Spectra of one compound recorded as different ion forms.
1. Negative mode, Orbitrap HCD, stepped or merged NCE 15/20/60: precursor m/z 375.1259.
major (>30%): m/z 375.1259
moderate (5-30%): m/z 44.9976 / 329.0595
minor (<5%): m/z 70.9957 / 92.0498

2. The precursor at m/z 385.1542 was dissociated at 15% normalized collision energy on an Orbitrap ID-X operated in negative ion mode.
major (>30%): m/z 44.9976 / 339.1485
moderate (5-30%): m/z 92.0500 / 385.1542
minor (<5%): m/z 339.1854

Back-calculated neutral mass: 340.1565 from 375.1259 as [M+Cl]-; 340.1560 from 385.1542 as [M+HCOO]-.
formula	C15H24N4O3S
smiles	CN(C)S(=O)(=O)N1CCC(CNC(=O)Nc2ccccc2)CC1
